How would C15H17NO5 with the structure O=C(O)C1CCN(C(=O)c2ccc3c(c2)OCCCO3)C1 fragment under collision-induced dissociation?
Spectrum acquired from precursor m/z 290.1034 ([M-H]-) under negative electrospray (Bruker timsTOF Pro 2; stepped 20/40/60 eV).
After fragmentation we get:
**30-100%** 246.114; 290.103
**5-30%** 192.066; 149.061
**0-5%** 108.021
Ion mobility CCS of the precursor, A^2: 179.0
